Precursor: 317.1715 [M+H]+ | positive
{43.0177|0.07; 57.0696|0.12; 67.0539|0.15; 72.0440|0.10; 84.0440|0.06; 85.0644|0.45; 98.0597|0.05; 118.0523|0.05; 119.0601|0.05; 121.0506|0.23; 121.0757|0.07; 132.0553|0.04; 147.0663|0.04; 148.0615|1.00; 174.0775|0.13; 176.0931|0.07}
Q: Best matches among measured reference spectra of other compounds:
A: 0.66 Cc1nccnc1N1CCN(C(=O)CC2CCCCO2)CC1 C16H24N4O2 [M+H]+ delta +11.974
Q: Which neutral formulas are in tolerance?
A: C15H28N2OS2 (-0.3 ppm), C20H22F2O (+1.1 ppm), C11H25FN2O7 (-1.1 ppm), C15H20N6O2 (-1.7 ppm), C17H29ClOS (+4.6 ppm); 15 CHNOPSFCl formulas within 5 ppm
Q: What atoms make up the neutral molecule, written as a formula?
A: C15H20N6O2
Q: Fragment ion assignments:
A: 148.0615 C6H6N5+, 121.0506 C5H5N4+, 85.0644 C5H9O+
Q: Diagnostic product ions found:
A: 57.0696 = butyl cation
Q: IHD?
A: 9
Q: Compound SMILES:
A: C1C(N(C)C(=O)C2CCCCO2)CN1c1ccc2nncn2n1
Q: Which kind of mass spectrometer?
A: Orbitrap ID-X
Q: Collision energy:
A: NCE 60
